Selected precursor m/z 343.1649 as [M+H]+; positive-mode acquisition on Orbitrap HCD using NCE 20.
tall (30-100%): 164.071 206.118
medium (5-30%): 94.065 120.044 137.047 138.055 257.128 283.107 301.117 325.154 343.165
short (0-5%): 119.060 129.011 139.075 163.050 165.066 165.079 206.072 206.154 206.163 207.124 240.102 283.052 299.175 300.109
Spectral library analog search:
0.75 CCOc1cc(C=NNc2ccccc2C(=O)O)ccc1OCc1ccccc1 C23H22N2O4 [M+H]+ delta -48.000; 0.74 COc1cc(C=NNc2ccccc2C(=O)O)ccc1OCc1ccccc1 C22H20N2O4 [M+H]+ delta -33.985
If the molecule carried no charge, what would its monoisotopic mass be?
342.1580
Proposed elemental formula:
C19H22N2O4
Moieties:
carboxylic acid, aniline nitrogen, benzene ring
Identified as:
2-((2E)-2-((3-ethoxy-4-propan-2-yloxyphenyl)methylidene)hydrazinyl)benzoic acid
Structural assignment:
CCOc1cc(C=NNc2ccccc2C(=O)O)ccc1OC(C)C
